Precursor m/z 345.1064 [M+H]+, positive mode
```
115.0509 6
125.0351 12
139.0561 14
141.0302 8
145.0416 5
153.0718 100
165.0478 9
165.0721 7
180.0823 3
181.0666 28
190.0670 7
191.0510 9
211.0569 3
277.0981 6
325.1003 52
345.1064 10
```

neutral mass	344.0984
formula	C15H15F3N2O4
smiles	COc1cccc(CCC(=O)Nc2c(OC(F)F)noc2C)c1F
instrument	Bruker timsTOF Pro 2
collision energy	20 eV
ccs	169.6
